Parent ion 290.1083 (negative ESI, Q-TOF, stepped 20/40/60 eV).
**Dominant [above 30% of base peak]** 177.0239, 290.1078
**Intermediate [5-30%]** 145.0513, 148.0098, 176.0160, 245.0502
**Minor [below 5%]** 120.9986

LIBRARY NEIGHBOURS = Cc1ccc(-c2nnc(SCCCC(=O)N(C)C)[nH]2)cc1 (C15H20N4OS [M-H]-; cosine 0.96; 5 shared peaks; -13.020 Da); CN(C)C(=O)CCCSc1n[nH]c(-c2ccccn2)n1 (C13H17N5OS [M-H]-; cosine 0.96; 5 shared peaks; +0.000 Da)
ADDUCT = [M-H]-
FORMULA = C13H17N5OS
FRAGMENTS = 245.0502 C11H9N4OS-; 177.0239 C7H5N4S-; 145.0513 C7H5N4-
SMILES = CN(C)C(=O)CCCSc1n[nH]c(-c2cccnc2)n1
